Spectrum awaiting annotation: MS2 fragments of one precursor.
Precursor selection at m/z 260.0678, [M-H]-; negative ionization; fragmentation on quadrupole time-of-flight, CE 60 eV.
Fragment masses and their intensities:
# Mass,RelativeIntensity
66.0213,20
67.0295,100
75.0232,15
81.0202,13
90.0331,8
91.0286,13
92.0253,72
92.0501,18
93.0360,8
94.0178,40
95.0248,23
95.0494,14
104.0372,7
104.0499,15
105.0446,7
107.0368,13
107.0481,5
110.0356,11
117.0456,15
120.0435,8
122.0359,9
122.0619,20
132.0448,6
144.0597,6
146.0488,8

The [M-H]- assignment implies a neutral mass of 260.0678 + 1.0073 = 261.0751 Da.
Formula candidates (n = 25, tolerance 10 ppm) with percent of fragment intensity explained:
C12H11N3O4 +0.5 ppm, 100%
C7H12ClN7O2 +3.7 ppm, 100%
C9H12FN3O5 -3.9 ppm, 100%
C10H8FN7O -9.0 ppm, 100%
C10H10F3N3O2 +9.8 ppm, 98%
Tied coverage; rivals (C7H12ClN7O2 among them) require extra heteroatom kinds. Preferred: C12H11N3O4, +0.5 ppm, RDBE 9.
Interpreting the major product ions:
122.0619 C7H8NO-, loss of C5H2N2O3
95.0248 C4H3N2O-, loss of C8H7NO3
94.0178 C4H2N2O-, loss of C8H8NO3
92.0253 C4H2N3-, loss of C8H8O4
67.0295 C3H3N2-, loss of C9H7NO4
Structural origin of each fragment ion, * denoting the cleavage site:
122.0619 *C1c2ccoc2CCN1*
95.0248 *C(=O)c1cnc[nH]1
94.0178 *C(=O)c1cnc[nH]1
67.0295 *c1cnc[nH]1
Final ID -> [nH]1cncc1C(=O)N1CCc2occc2C1C(=O)O | C12H11N3O4
Stereo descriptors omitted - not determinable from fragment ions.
